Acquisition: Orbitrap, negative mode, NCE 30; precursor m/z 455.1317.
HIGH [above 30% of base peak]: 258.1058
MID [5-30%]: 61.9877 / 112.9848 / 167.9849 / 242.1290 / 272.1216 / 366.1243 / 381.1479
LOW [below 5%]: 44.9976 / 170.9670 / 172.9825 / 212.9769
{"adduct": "[M-H]-", "candidate_formulas": "C23H25ClN4O2S (+0.7 ppm), C21H18F6N4O (+1.1 ppm), C19H26FN4O4PS (-1.5 ppm), C13H26F2N2O13 (-2.9 ppm); 165 CHNOPSFCl formulas within 5 ppm", "formula": "C23H25ClN4O2S", "precursor_ion": "C23H24ClN4O2S-", "groups": "amide, methoxy, tertiary amine, thioether, benzene ring, piperidine, aryl chloride", "smiles": "COc1ccc(NC(=O)CSC2=NC3(CCN(C)CC3)N=C2c2ccccc2)cc1Cl"}
